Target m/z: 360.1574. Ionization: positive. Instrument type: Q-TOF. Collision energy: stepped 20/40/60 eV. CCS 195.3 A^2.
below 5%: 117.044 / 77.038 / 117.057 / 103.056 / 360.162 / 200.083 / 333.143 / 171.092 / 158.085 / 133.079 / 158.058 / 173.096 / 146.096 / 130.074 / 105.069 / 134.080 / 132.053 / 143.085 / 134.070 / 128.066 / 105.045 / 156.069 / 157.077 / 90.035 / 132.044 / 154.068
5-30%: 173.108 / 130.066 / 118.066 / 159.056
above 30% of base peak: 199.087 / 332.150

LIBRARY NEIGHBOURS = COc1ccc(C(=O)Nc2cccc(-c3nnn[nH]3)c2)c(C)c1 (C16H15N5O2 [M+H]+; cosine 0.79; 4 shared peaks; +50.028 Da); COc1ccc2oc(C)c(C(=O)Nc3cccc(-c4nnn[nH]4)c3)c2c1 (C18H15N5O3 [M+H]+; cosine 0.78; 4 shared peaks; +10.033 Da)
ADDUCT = [M+H]+
CANDIDATE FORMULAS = C19H17N7O (+1.9 ppm), C18H27ClFNOS (+4.3 ppm), C9H23F2N9S2 (+4.3 ppm), C15H22F5NO3 (-5.2 ppm), C12H26FN3O6S (-7.0 ppm); 67 CHNOPSFCl formulas within 10 ppm
FORMULA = C19H17N7O
FRAGMENTS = 199.087 C12H11N2O+, 173.108 C11H13N2+, 77.038 C6H5+
SMILES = c1(-c2nnn[nH]2)cccc(NC(=O)c2c(C)nn(-c3ccccc3)c2C)c1
